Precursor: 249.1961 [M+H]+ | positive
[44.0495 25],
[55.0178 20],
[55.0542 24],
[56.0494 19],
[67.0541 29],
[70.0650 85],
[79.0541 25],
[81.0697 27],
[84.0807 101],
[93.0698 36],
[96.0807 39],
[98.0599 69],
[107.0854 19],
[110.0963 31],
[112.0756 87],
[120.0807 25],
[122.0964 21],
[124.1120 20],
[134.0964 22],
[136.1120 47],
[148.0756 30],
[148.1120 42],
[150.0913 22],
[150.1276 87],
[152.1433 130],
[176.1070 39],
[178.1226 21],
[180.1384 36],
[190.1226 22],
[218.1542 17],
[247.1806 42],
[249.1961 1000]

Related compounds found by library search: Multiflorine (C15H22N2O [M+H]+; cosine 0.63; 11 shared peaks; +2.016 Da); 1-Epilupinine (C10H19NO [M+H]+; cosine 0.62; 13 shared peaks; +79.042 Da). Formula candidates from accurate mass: C15H24N2O (-0.2 ppm), C12H25FN2O2 (-4.8 ppm). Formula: C15H24N2O. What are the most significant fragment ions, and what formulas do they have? 152.1433 C10H18N+; 150.1276 C10H16N+; 148.1120 C10H14N+; 136.1120 C9H14N+; 112.0756 C6H10NO+; 98.0599 C5H8NO+; 84.0807 C5H10N+; 70.0650 C4H8N+. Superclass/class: Matrine alkaloids. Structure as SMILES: O=C1CCCC2C3CCCN4CCCC(CN12)C34. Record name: Sophoridine. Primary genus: Sophora. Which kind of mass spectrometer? Orbitrap ID-X. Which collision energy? 60% (normalized).
